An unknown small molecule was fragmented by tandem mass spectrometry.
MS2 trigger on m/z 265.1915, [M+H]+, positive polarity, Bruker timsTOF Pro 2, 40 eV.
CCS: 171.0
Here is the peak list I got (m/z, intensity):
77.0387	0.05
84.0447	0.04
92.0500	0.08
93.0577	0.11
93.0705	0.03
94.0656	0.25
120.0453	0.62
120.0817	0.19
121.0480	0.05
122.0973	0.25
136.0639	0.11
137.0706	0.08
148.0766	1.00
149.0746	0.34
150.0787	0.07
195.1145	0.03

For [M+H]+ the neutral molecule weighs 265.1915 - 1.0073 = 264.1842.
With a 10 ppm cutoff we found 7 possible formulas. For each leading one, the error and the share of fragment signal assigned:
C8H24N8S -0.9 ppm, 11%
C15H24N2O2 +1.7 ppm, 84%
C10H25ClN6 +4.9 ppm, 53%
C14H29ClO2 -5.2 ppm, 10%
C8H21FN8O +7.5 ppm, 40%
Looks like C15H24N2O2 is the answer: fragments fit, +1.7 ppm, RDBE 5.
The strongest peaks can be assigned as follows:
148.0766 C9H10NO+, loss of C6H15NO
122.0973 C8H12N+, loss of C7H13NO2
120.0817 C8H10N+, loss of C7H15NO2
120.0453 C7H6NO+, loss of C8H19NO
94.0656 C6H8N+, loss of C9H17NO2
93.0577 C6H7N+, loss of C9H18NO2
92.0500 C6H6N+, loss of C9H19NO2
84.0447 C4H6NO+, loss of C11H19NO
77.0387 C6H5+, loss of C9H20N2O2; phenyl
These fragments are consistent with 4-[ethyl(propan-2-yl)amino]-N-[(2S)-2-hydroxypropyl]benzamide, C15H24N2O2 (CCN(c1ccc(C(=O)NCC(C)O)cc1)C(C)C).
